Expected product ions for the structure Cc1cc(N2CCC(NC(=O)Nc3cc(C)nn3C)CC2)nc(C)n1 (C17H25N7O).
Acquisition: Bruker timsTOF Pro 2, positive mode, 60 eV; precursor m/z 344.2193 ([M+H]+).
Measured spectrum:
107.0615:35 108.0678:23 109.0768:87 110.0723:30 112.0879:24 136.0874:999 138.0666:253 151.0864:25 162.1033:41 164.0835:27 190.1345:563 207.1608:63 233.1403:523
CCS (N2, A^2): 193.2
